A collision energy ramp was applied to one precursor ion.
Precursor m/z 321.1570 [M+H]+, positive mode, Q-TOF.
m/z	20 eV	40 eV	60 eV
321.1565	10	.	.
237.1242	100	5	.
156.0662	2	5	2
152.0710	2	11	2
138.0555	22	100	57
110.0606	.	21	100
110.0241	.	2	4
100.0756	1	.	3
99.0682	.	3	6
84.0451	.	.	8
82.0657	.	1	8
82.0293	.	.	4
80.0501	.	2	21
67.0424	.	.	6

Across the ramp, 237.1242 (C12H17N2O3+) is the base peak at the low end and 110.0606 (C6H8NO+) at the high end.
Question: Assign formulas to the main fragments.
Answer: 237.1242 C12H17N2O3+, 152.0710 C8H10NO2+, 138.0555 C7H8NO2+, 110.0606 C6H8NO+, 80.0501 C5H6N+
Question: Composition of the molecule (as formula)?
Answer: C15H20N4O4
Question: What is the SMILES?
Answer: CCCc1nc(C(=O)N2CCOC(C)C2c2nc(C)no2)co1
